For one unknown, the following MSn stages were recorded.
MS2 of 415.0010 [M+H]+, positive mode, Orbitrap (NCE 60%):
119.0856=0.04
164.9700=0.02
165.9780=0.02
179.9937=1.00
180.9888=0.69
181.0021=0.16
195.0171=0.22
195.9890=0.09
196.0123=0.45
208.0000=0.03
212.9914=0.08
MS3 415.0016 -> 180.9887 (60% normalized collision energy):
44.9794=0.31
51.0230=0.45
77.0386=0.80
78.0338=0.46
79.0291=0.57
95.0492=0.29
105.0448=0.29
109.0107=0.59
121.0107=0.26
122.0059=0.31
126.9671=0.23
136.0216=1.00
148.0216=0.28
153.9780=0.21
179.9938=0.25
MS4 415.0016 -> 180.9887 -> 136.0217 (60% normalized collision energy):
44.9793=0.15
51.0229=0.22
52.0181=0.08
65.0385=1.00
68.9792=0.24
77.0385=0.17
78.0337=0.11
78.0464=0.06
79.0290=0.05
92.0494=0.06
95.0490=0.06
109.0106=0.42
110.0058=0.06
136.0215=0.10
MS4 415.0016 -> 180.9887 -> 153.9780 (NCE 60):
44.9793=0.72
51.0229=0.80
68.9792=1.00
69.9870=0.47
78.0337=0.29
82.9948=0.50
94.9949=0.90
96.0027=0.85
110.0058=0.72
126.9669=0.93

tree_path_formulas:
C16H16ClN2O3S3+ -(C9H11ClO3S)-> C7H5N2S2+ -(CHN)-> C6H4NS2+
Candidate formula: C16H15ClN2O3S3
Enter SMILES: CSc1nc2ccc(S(=O)(=O)NCCOc3ccc(Cl)cc3)cc2s1
